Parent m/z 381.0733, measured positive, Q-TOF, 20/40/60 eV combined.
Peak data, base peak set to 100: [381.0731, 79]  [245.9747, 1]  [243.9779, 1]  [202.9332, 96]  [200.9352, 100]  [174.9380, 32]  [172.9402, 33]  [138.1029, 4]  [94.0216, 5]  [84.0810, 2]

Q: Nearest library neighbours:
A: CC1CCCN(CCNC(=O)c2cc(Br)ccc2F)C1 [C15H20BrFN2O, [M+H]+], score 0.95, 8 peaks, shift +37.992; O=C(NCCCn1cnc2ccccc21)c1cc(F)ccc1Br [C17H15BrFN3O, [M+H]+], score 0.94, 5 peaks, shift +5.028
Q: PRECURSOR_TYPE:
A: [M+H]+
Q: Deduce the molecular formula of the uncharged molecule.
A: C16H18BrFN4O
Q: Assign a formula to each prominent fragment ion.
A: 200.9352 C7H3BrFO+; 172.9402 C6H3BrF+; 94.0216 C6H3F+
Q: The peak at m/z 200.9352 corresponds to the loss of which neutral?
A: C9H16N4
Q: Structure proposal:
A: CC(C)Cc1nnc2n1CCN(C(=O)c1ccc(F)c(Br)c1)C2
